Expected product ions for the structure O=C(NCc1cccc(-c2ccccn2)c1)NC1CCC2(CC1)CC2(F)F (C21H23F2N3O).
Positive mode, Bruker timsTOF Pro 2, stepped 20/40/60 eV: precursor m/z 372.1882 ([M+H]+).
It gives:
[211.087, 100], [372.189, 88], [168.082, 63], [167.074, 28], [125.077, 5]
[228.114, 4], [162.110, 3], [156.081, 2], [97.046, 2], [105.071, 2]
CCS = 191.2
